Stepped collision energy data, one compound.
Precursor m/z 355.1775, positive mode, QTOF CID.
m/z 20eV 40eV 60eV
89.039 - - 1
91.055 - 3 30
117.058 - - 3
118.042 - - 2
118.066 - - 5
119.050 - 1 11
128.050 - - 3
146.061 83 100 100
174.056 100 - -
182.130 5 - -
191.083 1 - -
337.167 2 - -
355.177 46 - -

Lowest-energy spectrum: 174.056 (C10H8NO2+) on top. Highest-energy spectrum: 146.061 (C9H8NO+) on top.
1. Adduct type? [M+H]+
2. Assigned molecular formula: C19H22N4O3
3. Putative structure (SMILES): O(c1cnn(C)c1)C1CCCC1NC(=O)CN1Cc2ccccc2C1=O
